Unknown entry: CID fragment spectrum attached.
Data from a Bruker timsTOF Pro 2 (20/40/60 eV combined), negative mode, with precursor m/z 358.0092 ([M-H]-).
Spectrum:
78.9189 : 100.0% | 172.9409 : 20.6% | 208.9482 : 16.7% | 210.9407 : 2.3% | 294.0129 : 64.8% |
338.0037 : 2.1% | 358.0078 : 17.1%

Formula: C14H15BrFNO4
Smiles: O=C(O)CN(C(=O)c1cc(Br)ccc1F)C1CCOCC1
